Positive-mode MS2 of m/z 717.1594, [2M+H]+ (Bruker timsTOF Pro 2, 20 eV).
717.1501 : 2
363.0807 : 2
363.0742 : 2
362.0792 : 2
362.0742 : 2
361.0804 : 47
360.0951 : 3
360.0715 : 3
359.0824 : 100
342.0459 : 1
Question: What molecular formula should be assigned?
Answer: C15H19ClN2O4S
